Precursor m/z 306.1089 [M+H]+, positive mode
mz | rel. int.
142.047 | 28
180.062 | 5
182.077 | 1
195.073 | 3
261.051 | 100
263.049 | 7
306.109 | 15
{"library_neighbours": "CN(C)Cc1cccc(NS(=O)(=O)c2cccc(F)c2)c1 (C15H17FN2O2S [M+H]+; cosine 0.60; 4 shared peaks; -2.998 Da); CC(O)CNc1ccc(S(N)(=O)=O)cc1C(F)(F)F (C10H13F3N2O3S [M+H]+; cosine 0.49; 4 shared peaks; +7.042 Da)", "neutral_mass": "305.1010", "formula": "C12H17F2N3O2S", "neutral_losses": "C2H7N (dimethylamine or ethylamine) to 261.051", "groups": "aniline nitrogen, sulfonamide, benzene ring, pyrrolidine, aryl fluoride", "smiles": "C1CN(c2ccc(F)cc2F)CC1NS(=O)(=O)N(C)C", "instrument": "Bruker timsTOF Pro 2", "collision_energy": "20 eV", "ccs": "159.6"}
